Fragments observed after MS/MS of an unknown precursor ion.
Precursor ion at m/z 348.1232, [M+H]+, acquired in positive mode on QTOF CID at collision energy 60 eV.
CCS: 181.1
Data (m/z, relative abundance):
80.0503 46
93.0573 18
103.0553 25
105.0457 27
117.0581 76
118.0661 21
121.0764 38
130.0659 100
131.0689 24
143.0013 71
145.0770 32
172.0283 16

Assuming [M+H]+, what neutral mass results? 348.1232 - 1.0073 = 347.1159 Da.
79 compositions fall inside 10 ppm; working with C16H18ClN5O2 (+2.9 ppm; RDBE 10).
Fragment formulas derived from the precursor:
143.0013 C5H4ClN2O+, loss of C11H15N3O
130.0659 C9H8N+, loss of C7H11ClN4O2
121.0764 C7H9N2+, loss of C9H10ClN3O2
117.0581 C8H7N+, loss of C8H12ClN4O2
80.0503 C5H6N+, loss of C11H13ClN4O2
Bond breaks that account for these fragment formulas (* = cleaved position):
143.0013 *c1nc(OC)ncc1Cl
121.0764 *C(c1ccncc1)N(*)C
80.0503 *c1ccncc1
Record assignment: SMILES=COc1ncc(Cl)c(NCC2CC(=O)N(C)C2c2ccncc2)n1; formula=C16H18ClN5O2
